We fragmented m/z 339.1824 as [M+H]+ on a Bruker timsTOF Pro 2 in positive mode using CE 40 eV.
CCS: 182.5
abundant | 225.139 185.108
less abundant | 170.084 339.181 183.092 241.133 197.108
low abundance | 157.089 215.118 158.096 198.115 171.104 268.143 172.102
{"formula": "C19H22N4O2", "smiles": "Cc1cnc2c(C)cccc2c1N1CC(O)C(Oc2cnn(C)c2)C1", "name": "(3R,4R)-1-(3,8-dimethylquinolin-4-yl)-4-[(1-methyl-1H-pyrazol-4-yl)oxy]pyrrolidin-3-ol"}
